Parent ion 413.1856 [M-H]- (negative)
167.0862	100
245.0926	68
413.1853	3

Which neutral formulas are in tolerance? C17H36FN2O2PS2 (-2.7 ppm), C26H26N2O3 (-3.5 ppm), C14H26N10O3S (+4.5 ppm); 57 CHNOPSFCl formulas within 5 ppm. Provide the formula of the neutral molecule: C26H26N2O3. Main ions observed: 245.0926 C13H13N2O3-; 167.0862 C13H11-. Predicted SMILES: O=C(NCC1CCCO1)c1cccc(NC(=O)C(c2ccccc2)c2ccccc2)c1. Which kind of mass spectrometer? Orbitrap ID-X. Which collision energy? 20% (normalized).
